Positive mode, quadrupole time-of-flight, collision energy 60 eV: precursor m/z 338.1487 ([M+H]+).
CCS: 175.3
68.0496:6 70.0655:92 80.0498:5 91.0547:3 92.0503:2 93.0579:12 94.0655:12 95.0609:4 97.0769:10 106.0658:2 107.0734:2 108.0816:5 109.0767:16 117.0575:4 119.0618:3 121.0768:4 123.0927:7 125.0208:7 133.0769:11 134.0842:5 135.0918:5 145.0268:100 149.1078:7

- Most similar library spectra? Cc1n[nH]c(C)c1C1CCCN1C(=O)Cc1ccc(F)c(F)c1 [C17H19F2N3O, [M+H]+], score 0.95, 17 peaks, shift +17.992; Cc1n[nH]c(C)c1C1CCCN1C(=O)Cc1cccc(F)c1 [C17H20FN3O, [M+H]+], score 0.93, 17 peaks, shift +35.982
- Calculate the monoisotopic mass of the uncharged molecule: 337.1402
- Which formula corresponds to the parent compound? C17H18F3N3O
- Major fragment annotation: 145.0268 C7H4F3+, 94.0655 C6H8N+, 70.0655 C4H8N+
- Elucidated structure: Cc1n[nH]c(C)c1C1CCCN1C(=O)Cc1cc(F)c(F)cc1F
- Molecule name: 1-[2-(3,5-dimethyl-1H-pyrazol-4-yl)pyrrolidin-1-yl]-2-(2,4,5-trifluorophenyl)ethan-1-one
